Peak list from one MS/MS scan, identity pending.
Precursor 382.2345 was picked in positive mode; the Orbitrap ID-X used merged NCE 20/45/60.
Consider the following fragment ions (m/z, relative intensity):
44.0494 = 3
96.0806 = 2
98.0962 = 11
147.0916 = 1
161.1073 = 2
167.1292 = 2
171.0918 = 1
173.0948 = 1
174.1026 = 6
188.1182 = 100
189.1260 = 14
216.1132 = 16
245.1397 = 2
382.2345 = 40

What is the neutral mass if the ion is [M+H]+? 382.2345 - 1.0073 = 381.2272 Da.
With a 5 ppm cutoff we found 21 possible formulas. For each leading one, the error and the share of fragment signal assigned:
C20H35N3S2 0.0 ppm, 88%
C20H27N7O -1.3 ppm, 100%
C17H28FN7O2 -4.3 ppm, 100%
Equal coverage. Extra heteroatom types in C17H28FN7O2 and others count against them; C20H27N7O stands (-1.3 ppm, RDBE 11).
Annotated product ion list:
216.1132 C12H14N3O+, loss of C8H14N4
189.1260 C11H15N3+, loss of C9H13N4O
188.1182 C11H14N3+, loss of C9H14N4O
174.1026 C10H12N3+, loss of C10H16N4O
98.0962 C6H12N+, loss of C14H16N6O
44.0494 C2H6N+, loss of C18H22N6O
The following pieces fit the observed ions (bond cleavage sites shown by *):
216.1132 *C(=O)Cc1c(C)nc2c(c(C)nn2C)c1C
189.1260 *Cc1c(C)nc2c(c(C)nn2C)c1C
188.1182 *Cc1c(C)nc2c(c(C)nn2C)c1C
174.1026 *c1c(C)nc2c(c(C)nn2C)c1C
The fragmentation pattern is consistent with Cc1nc2c(c(C)nn2C)c(C)c1CC(=O)N1CCCC(Cn2ccnn2)C1, formula C20H27N7O.
